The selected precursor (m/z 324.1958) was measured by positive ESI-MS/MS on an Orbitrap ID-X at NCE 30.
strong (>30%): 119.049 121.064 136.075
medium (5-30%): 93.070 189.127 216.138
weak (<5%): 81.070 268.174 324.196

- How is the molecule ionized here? [M+H]+
- Formula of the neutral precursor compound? C21H25NO2
- Best-matching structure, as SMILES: COc1ccc(C2(CNC(=O)c3ccc(C)cc3)CCCC2)cc1
